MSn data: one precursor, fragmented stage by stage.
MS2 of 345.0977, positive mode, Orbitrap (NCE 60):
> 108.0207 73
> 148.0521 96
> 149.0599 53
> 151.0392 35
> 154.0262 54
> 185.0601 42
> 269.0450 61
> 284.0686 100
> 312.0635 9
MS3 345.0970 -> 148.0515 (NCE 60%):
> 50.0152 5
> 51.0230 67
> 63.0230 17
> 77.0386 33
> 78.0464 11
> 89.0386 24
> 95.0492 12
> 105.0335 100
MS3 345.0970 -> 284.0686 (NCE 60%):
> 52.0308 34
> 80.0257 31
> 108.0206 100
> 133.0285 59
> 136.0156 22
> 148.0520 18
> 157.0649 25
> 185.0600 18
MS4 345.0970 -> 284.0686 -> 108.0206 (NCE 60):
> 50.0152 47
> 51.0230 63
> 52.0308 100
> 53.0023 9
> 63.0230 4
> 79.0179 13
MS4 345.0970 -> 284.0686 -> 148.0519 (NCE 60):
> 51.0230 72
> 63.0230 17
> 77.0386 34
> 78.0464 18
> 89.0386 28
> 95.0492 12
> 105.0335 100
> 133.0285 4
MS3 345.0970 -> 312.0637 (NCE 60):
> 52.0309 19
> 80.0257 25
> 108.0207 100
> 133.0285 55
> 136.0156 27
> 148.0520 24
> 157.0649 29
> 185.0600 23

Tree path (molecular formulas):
C18H17O7+ -(C9H9O5)-> C9H8O2+
C18H17O7+ -(C2H5O2)-> C16H12O5+ -(C10H8O3)-> C6H4O2+
C18H17O7+ -(C2H5O2)-> C16H12O5+ -(C7H4O3)-> C9H8O2+
C18H17O7+ -(CH5O)-> C17H12O6+
- Which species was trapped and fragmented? [M+H]+
- Molecular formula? C18H16O7
- Assigned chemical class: O-methylated flavonoids
- SMILES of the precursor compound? COc1ccc(-c2cc(=O)c3c(O)c(OC)c(OC)cc3o2)cc1O
- So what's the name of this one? Eupatorin
